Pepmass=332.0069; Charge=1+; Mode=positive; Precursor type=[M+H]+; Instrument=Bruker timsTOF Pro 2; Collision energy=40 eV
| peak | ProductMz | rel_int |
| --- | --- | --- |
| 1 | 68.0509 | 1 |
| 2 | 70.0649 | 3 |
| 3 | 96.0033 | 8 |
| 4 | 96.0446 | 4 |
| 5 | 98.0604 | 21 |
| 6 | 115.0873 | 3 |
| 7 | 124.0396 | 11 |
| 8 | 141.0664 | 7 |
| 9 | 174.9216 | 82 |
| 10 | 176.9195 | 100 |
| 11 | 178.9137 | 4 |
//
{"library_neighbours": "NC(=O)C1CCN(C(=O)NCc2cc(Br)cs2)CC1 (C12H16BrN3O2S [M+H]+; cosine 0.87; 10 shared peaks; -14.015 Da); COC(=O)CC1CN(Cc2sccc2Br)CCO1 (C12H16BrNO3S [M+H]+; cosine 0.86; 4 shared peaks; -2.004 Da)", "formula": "C11H14BrN3O2S", "precursor_ion": "C11H15BrN3O2S+", "fragments": "174.9216 C5H4BrS+; 141.0664 C6H9N2O2+; 124.0396 C6H6NO2+; 98.0604 C5H8NO+; 96.0033 C5H4S+", "smiles": "NC(=O)C1CCN(C(=O)NCc2cc(Br)cs2)C1", "name": "N1-[(4-bromothiophen-2-yl)methyl]pyrrolidine-1,3-dicarboxamide"}
